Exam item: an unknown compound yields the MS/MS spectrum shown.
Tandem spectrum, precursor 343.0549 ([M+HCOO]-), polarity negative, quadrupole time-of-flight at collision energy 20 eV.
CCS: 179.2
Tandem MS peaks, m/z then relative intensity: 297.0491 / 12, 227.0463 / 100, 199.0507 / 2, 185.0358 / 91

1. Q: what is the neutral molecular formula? C13H9F3N2O3
2. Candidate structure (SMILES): O=c1c2oc3ccccc3c2ncn1CC(O)C(F)(F)F
